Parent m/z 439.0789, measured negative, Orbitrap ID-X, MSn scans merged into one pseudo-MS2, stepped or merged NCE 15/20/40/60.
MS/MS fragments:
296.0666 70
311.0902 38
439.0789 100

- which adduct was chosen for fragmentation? [M+Cl]-
- Empirical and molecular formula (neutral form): C21H21FO5S
- Canonical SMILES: OCC1OC(c2ccc(F)c(Cc3cc4ccccc4s3)c2)C(O)C(O)C1O
- Common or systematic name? Ipragliflozin
